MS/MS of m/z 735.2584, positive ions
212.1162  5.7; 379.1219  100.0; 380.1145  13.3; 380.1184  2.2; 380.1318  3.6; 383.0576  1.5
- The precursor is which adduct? [2M+Na]+
- Formula: C20H18F2N2O2
- Which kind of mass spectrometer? Bruker timsTOF Pro 2
- Collision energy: 60 eV
- Collision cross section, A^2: 254.5
